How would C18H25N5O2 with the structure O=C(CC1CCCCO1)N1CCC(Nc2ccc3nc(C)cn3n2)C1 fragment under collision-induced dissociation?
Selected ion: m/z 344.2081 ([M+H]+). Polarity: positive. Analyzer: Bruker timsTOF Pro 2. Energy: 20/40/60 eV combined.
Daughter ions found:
70.0656 4 C4H8N+
85.0652 9 C5H9O+
134.0715 4 C7H8N3+
149.0830 29 C7H9N4+
173.0826 4 C9H9N4+
175.0986 3 C9H11N4+
189.1128 3 C10H13N4+
190.1104 3 C9H12N5+
201.1142 5 C11H13N4+
218.1406 29 C11H16N5+
244.1201 4 C12H14N5O+
344.2087 100 C18H26N5O2+
CCS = 184.8
